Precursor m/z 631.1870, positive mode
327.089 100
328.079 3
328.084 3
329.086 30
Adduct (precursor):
[2M+Na]+
Q: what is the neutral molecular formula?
C16H17ClN2O2
PRECURSOR_FORMULA:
C32H34Cl2N4NaO4+
Degree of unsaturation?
9
Instrument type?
Bruker timsTOF Pro 2
CE:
20 eV
CCS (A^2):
227.5
